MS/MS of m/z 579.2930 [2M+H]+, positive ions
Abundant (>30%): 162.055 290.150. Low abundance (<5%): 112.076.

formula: C15H19N3O3
smiles: CN1CC(NCc2ccc3c(c2)oc(=O)n3C)CCC1=O
instrument: Bruker timsTOF Pro 2
collision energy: 20/40/60 eV combined
ccs: 218.8
